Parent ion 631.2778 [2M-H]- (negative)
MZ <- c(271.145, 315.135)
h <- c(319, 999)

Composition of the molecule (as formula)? C17H20N2O4
Proposed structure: O=C(O)c1ccc(C(=O)NC2CCN(C(=O)C3CC3)CC2)cc1
MS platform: Bruker timsTOF Pro 2
Collision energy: 40 eV
Collision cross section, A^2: 262.2
